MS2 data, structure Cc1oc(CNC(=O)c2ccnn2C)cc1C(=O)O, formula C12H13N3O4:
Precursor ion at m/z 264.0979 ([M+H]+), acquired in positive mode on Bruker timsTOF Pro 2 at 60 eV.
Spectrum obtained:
Major (over 30%) | 79.018 [C5H3O+] / 121.029 [C7H5O2+]
Moderate (5 to 30%) | 83.061 [C4H7N2+] / 93.034 [C6H5O+] / 109.040 [C5H5N2O+] / 139.039 [C7H7O3+]
